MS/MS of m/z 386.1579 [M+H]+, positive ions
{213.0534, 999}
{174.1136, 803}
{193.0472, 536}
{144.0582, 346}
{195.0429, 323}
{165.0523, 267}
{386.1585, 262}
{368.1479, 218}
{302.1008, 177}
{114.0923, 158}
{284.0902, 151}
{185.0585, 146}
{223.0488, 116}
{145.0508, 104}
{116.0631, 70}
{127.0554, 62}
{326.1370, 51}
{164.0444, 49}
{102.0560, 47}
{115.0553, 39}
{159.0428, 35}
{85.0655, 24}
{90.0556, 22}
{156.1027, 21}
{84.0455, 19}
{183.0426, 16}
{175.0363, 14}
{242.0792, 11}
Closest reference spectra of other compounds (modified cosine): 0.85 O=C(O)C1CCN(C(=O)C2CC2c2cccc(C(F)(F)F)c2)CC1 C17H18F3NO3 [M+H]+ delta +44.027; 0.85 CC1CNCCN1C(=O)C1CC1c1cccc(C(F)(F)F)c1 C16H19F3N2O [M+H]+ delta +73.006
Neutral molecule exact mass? 385.1501
Top-ranked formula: C19H22F3NO4
Determine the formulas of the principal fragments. 368.1479 C19H21F3NO3+; 302.1008 C14H15F3NO3+; 213.0534 C11H8F3O+; 174.1136 C8H16NO3+; 114.0923 C6H12NO+
Please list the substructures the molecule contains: carboxylic acid, amide, benzene ring, trifluoromethyl
Translate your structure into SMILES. O=C(O)CCN(C(=O)C1CC1c1cccc(C(F)(F)F)c1)C1CCOCC1
Instrument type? Bruker timsTOF Pro 2
CE: stepped 20/40/60 eV
Collision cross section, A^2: 187.9
